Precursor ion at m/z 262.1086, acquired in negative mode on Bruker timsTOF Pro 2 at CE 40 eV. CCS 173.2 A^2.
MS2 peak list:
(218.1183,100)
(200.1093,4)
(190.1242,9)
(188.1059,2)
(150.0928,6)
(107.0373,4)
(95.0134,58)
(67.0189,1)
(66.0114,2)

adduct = [M-H]-
formula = C14H17NO4
name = 1-(furan-2-carbonyl)-octahydro-1H-indole-2-carboxylic acid
smiles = O=C(O)C1CC2CCCCC2N1C(=O)c1ccco1
